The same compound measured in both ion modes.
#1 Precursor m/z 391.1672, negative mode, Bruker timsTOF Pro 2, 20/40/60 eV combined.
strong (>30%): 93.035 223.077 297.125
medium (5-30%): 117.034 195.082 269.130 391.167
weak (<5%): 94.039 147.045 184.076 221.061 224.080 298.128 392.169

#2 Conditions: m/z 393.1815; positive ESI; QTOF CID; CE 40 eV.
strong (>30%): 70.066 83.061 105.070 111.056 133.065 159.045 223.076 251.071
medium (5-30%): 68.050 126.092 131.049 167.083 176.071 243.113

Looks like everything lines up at 392.1745 from 391.1672 as [M-H]-; 392.1742 from 393.1815 as [M+H]+ neutral.
1. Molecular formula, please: C23H24N2O4
2. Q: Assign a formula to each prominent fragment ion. from the [M-H]- precursor, 297.125 C17H17N2O3-, 269.130 C16H17N2O2-, 223.077 C15H11O2-, 117.034 C8H5O-, 93.035 C6H5O-
3. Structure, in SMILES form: CCC(=O)N1CCC(NC(=O)c2oc3ccccc3c2COc2ccccc2)C1
